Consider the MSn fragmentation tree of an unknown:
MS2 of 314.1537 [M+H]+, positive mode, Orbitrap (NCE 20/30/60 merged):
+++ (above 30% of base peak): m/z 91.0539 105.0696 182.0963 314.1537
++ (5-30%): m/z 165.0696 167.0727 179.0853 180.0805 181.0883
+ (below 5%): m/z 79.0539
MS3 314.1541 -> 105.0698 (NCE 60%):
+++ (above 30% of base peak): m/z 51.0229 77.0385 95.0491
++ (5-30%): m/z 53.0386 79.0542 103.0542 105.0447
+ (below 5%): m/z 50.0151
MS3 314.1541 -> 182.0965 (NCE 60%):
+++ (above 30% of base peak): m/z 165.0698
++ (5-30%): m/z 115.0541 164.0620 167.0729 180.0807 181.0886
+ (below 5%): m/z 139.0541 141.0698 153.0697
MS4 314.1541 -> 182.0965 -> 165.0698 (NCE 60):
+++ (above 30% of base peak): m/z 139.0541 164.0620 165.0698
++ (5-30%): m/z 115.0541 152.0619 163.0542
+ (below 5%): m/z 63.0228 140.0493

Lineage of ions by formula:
C22H20NO+ -(C14H11NO)-> C8H9+
C22H20NO+ -(C9H8O)-> C13H12N+ -(H3N)-> C13H9+
FORMULA: C22H19NO
SMILES: O=C(CCc1ccccc1)Nc1ccc2c(c1)Cc1ccccc1-2
NAME: N-(9H-fluoren-2-yl)-3-phenylpropanamide
